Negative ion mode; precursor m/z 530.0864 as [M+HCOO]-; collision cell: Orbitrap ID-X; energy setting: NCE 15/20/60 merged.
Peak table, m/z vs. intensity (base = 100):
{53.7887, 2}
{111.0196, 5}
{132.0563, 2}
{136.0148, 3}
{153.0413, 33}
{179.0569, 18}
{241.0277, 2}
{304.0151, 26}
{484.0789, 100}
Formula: C20H17Cl2N9O2
Molecular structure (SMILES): Nc1nc(NCCNc2ncc(-n3ccnc3)c(-c3ccc(Cl)cc3Cl)n2)ccc1[N+](=O)[O-]
